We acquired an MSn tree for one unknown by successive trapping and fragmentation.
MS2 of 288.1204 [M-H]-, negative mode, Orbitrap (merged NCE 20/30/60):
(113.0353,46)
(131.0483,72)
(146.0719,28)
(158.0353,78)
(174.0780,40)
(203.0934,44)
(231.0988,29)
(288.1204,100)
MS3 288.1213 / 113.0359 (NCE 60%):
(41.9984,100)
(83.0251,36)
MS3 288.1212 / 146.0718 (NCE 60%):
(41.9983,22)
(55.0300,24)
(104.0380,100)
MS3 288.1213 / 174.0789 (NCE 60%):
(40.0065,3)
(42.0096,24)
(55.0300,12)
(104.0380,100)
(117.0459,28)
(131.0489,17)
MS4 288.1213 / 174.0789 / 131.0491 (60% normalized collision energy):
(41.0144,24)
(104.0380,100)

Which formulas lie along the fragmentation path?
C12H14N7O2-, minus C8H9N5 gives C4H5N2O2-
C12H14N7O2-, minus C4H6N2O2 gives C8H8N5-, minus CH3N2 gives C7H5N3-
Q: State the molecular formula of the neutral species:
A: C12H15N7O2
Q: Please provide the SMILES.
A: Cn1nnnc1-c1cccc(NC(=O)CNC(=O)CN)c1
